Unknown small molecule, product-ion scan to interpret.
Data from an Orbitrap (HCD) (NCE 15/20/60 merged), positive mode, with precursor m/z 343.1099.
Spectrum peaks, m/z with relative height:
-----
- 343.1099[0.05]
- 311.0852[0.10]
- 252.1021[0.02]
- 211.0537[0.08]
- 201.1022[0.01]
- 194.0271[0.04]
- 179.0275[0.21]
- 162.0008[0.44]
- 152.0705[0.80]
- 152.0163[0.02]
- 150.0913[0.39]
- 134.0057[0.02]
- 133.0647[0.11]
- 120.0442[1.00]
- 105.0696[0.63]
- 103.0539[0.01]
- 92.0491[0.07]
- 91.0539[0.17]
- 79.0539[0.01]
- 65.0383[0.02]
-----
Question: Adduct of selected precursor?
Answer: [M+H]+
Question: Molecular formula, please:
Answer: C18H18N2O3S
Question: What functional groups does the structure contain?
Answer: ester, amide, methoxy, aniline nitrogen, benzene ring
Question: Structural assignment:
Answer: COC(=O)c1ccccc1NC(=S)NC(=O)CCc1ccccc1
